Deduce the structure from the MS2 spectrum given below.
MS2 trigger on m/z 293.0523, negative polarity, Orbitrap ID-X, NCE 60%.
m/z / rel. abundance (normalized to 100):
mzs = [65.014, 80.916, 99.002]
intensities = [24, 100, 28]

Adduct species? [M-H]-. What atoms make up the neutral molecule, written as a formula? C14H15ClN2OS. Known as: 4-CMTB. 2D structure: CC(C)C(C(=O)Nc1nccs1)c1ccc(Cl)cc1.
